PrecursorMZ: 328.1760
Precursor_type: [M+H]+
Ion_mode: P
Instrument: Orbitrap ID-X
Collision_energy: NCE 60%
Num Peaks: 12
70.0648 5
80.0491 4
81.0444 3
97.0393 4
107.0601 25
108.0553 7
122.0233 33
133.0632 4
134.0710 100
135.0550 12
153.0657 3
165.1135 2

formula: C17H21N5O2
smiles: CC(C)Oc1ccc(C(=O)N(C)C2CN(c3cnccn3)C2)cn1
